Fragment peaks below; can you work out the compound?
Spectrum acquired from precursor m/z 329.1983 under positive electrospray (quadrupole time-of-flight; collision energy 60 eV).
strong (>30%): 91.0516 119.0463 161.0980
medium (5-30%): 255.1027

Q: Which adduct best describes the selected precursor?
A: [M+H]+
Q: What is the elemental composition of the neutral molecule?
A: C18H24N4O2
Q: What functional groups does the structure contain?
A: methoxy, tertiary amine, benzene ring, pyrrolidine
Q: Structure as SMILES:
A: COC1CC(c2ncn[nH]2)N(Cc2cccc3c2OC(C)(C)C3)C1
Q: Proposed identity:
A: 5-[(2S,4R)-1-[(2,2-dimethyl-2,3-dihydro-1-benzofuran-7-yl)methyl]-4-methoxypyrrolidin-2-yl]-1H-1,2,4-triazole
